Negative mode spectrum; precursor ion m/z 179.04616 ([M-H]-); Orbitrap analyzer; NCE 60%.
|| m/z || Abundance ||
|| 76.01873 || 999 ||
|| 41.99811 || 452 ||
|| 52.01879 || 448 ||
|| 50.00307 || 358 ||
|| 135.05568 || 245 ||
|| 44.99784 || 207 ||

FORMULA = C8H8N2O3
GROUPS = carboxylic acid; amide; pyridine
SMILES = CNC(=O)c1ccc(C(=O)O)cn1
